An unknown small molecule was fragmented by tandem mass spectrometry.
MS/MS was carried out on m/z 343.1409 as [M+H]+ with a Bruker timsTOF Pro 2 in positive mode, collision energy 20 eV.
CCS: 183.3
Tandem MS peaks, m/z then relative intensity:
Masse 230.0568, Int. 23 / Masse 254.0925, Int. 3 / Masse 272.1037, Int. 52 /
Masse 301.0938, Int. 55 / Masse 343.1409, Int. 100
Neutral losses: C3H6 (propene) to 301.0938. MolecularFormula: C17H18N4O4. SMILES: NC(=O)C(C)OC(=O)c1cc(-c2ccco2)nc2c1cnn2C(C)C.
